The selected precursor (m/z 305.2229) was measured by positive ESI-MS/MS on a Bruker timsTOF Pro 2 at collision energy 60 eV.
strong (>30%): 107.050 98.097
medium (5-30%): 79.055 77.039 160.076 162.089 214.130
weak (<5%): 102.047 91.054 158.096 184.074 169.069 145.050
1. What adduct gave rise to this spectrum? [M+H]+
2. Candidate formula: C18H28N2O2
3. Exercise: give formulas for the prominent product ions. 160.076 C10H10NO+, 107.050 C7H7O+, 98.097 C6H12N+, 79.055 C6H7+, 77.039 C6H5+
4. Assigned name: 1-{3-[(methylamino)methyl]piperidin-1-yl}-2-[2-(propan-2-yloxy)phenyl]ethan-1-one
5. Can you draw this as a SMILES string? CNCC1CCCN(C(=O)Cc2ccccc2OC(C)C)C1
